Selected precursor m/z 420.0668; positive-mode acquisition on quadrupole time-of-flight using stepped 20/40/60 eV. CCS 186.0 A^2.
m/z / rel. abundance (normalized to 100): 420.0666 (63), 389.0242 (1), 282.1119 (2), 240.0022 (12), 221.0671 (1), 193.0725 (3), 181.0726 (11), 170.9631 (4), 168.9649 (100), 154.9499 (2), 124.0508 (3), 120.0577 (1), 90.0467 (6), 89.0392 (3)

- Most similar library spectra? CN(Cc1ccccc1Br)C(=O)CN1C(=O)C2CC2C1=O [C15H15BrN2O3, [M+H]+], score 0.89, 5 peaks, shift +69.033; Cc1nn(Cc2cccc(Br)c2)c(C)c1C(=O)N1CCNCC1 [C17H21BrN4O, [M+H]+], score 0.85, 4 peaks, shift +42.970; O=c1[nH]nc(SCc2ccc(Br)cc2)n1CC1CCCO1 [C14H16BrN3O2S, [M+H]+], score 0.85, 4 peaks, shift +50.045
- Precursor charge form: [M+H]+
- MolecularFormula: C17H18BrN5O3
- What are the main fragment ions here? 240.0022 C10H11BrNO+; 193.0725 C8H9N4O2+; 181.0726 C7H9N4O2+; 168.9649 C7H6Br+; 90.0467 C7H6+
- Which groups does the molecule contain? amide, benzene ring, imidazole, pyrimidine, aryl bromide
- SMILES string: CN(Cc1ccc(Br)cc1)C(=O)Cn1cnc2c1c(=O)n(C)c(=O)n2C
